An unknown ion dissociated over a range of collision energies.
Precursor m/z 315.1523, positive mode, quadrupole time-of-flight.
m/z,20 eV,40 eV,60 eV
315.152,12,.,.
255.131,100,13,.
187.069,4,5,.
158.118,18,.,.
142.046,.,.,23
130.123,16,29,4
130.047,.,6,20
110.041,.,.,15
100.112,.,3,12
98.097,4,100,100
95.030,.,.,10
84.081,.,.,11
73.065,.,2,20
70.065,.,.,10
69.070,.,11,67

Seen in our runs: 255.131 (C13H17F2N2O+) tops the low-energy scan, 98.097 (C6H12N+) tops the high-energy scan.
Precursor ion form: [M+H]+
Fragment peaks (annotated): 255.131 C13H17F2N2O+, 158.118 C8H16NO2+, 142.046 C7H6F2N+, 130.123 C7H16NO+, 130.047 C6H6F2N+, 100.112 C6H14N+, 98.097 C6H12N+, 84.081 C5H10N+
Neutral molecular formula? C15H20F2N2O3
Enter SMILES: COC(=O)C(NCC(=O)Nc1ccc(F)cc1F)C(C)(C)C
